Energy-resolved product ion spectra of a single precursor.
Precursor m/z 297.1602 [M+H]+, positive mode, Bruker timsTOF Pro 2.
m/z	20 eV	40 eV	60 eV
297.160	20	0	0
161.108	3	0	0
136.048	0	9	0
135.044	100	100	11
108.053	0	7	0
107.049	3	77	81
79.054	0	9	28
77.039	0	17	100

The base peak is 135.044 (C8H7O2+) when the collision energy is low and 77.039 (C6H5+) when it is high.
{"fragments": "135.044 C8H7O2+, 107.049 C7H7O+, 79.054 C6H7+, 77.039 C6H5+", "formula": "C18H20N2O2", "smiles": "c1c(C)cc(C(=O)N2CCN(c3ccccc3)CC2)cc1O"}
